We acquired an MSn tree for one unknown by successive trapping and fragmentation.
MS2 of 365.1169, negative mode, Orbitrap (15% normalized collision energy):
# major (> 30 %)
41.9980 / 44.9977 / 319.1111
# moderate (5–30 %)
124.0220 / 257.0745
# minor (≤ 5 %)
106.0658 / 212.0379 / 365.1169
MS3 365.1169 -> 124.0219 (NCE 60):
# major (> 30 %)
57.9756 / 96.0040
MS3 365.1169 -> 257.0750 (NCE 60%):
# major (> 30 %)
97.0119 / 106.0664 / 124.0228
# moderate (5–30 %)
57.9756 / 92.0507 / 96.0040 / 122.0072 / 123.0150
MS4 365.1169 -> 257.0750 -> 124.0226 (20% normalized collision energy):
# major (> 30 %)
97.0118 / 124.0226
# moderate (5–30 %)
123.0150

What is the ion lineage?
C17H21N2O5S- -(C11H15NO5)-> C6H6NS-
C17H21N2O5S- -(C3H8O4)-> C14H13N2OS- -(C8H7NO)-> C6H6NS-
Precursor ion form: [M+HCOO]-
Provide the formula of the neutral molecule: C16H20N2O3S
Give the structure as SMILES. Cc1ccccc1NC(=O)NCC(OCCO)c1cccs1
